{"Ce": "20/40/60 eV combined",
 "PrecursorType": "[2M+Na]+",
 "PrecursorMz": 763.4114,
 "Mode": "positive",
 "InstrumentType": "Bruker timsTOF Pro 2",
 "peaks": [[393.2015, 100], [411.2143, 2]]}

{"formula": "C19H26N6O2"}
